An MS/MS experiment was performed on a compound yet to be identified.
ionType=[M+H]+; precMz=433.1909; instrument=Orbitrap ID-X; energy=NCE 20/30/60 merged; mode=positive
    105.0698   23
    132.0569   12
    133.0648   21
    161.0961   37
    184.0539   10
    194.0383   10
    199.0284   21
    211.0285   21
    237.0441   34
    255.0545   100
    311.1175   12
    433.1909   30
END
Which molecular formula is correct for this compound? C21H28N4O4S
Connectivity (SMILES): CCc1ccc(OCC(O)Cn2c(SC(C)CC)nc3c2c(=O)[nH]c(=O)n3C)cc1
Assigned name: 8-butan-2-ylsulfanyl-7-[3-(4-ethylphenoxy)-2-hydroxypropyl]-3-methylpurine-2,6-dione
